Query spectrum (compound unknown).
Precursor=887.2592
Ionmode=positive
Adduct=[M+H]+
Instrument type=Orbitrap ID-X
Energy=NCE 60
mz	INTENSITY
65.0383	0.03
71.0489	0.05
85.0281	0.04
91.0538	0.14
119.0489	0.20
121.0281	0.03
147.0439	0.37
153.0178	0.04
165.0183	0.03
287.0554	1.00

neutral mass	886.2532
fragments	147.0439 C9H7O2+, 119.0489 C8H7O+, 91.0538 C7H7+, 85.0281 C4H5O2+, 71.0489 C4H7O+
formula	C42H46O21
rdbe	20
groups	ester; phenol; alcohol; glycoside; benzene ring
smiles	CC1OC(OCC2OC(Oc3c(-c4ccc(O)cc4)oc4cc(OC5OC(C)C(O)C(O)C5O)cc(O)c4c3=O)C(O)C(O)C2OC(=O)C=Cc2ccc(O)cc2)C(O)C(O)C1O
reported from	Eustoma exaltatum
